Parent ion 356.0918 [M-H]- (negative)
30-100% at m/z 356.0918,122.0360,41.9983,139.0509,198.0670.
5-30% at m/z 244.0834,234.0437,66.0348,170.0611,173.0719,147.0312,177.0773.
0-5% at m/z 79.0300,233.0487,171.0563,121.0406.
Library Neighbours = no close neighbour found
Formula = C17H16ClN5O2
Fragments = 244.0834 C11H10N5O2-; 234.0437 C11H9ClN3O-; 198.0670 C11H8N3O-; 122.0360 C5H4N3O-; 41.9983 CNO-
Smiles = Cc1cc(NC(=O)c2ccccc2Cl)n(-c2nc(=O)c(C)c(C)[nH]2)n1
Instrument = Orbitrap ID-X, MSn scans merged into one pseudo-MS2
Collision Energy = NCE 20/40/45/60 merged
